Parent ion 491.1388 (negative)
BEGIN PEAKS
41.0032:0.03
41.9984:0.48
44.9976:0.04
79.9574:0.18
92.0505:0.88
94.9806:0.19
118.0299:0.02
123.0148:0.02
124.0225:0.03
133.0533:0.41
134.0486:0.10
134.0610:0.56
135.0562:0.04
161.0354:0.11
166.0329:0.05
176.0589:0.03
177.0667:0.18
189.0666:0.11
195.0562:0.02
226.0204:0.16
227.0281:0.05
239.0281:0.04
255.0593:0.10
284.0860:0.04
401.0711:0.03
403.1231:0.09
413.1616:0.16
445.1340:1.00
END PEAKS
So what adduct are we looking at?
[M+HCOO]-
Which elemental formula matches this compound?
C24H22N4O3S
What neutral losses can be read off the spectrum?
CH2O2 (formic acid from the adduct) to 445.1340
Is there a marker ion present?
41.9984 = cyanate
What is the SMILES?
CCN1C(=O)c2cccnc2Sc2cc(CNC(=O)c3ccc(NC(C)=O)cc3)ccc21
Molecule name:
4-ACETAMIDO-N-[(6-ETHYL-5-OXO-5,6-DIHYDROPYRIDO[2,3-B][1,5]BENZOTHIAZEPIN-9-YL)METHYL]BENZAMIDE
Which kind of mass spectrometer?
Orbitrap ID-X, MSn scans merged into one pseudo-MS2
Collision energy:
stepped or merged NCE 15/20/40/60
